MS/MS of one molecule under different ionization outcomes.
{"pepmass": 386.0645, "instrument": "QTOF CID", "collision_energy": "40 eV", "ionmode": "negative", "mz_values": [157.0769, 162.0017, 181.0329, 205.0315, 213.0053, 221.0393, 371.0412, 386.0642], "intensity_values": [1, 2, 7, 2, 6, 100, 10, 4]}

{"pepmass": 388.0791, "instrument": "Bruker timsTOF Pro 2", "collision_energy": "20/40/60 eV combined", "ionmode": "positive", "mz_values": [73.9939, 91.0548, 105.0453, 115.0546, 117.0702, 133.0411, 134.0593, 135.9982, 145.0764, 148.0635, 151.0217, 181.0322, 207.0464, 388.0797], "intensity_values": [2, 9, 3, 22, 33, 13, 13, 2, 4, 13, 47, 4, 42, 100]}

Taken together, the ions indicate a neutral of 387.0718 from 386.0645 as [M-H]-; 387.0718 from 388.0791 as [M+H]+.
Suggest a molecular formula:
C18H17N3O3S2
What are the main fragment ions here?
from the [M-H]- precursor, 371.0412 C17H13N3O3S2-, 181.0329 C9H9O2S-
Compound:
N-[5-(4-methoxyphenyl)-1,3,4-thiadiazol-2-yl]-2,3-dihydro-1H-indene-5-sulfonamide
Putative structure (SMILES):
COc1ccc(-c2nnc(NS(=O)(=O)c3ccc4c(c3)CCC4)s2)cc1
